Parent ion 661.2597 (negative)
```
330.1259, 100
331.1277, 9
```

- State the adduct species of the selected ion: [2M-H]-
- Write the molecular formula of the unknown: C17H18FN3O3
- Which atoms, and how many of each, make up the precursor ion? C34H35F2N6O6-
- Which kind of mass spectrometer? Bruker timsTOF Pro 2
- Energy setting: 20 eV
- Collision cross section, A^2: 249.2
